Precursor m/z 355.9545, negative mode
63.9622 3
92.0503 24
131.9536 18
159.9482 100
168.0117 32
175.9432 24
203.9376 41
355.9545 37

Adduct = [M-H]-
Candidate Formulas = C11H5FN3O6PS (-0.8 ppm), C9H8FNO9S2 (-1.9 ppm), C14H9Cl2NO4S (-3.2 ppm), C11H3ClF2N5O3P (-3.5 ppm), C10H5Cl2N7O2S (+4.3 ppm); 47 CHNOPSFCl formulas within 5 ppm
Formula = C14H9Cl2NO4S
Groups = amide, sulfone, phenol, benzene ring, aryl chloride
Name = Dotinurad
Smiles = O=C(c1cc(Cl)c(O)c(Cl)c1)N1CS(=O)(=O)c2ccccc21
Instrument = Orbitrap ID-X, MSn scans merged into one pseudo-MS2
Collision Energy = stepped or merged NCE 20/30/40/60
